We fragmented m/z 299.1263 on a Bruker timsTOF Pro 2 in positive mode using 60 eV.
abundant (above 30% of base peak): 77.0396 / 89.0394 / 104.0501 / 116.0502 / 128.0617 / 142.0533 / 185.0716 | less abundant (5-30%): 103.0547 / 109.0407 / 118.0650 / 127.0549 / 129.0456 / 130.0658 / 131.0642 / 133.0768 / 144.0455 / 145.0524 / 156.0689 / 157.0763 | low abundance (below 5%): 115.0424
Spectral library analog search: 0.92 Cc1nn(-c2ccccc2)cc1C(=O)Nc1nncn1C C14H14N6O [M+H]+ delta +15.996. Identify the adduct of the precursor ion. [M+H]+. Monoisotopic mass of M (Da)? 298.1178. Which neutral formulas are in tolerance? C11H23O7P (+3.0 ppm), C14H14N6O2 (+4.0 ppm), C11H18N6O2S (-7.3 ppm), C13H21F3O2S (-8.1 ppm); 38 CHNOPSFCl formulas within 10 ppm. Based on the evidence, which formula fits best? C14H14N6O2. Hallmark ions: 77.0396 = phenyl. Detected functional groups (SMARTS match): amide; methoxy; benzene ring; pyrazole. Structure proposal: COc1nc(NC(=O)c2cn(-c3ccccc3)nc2C)n[nH]1. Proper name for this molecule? N-(5-methoxy-1H-1,2,4-triazol-3-yl)-3-methyl-1-phenyl-1H-pyrazole-4-carboxamide.
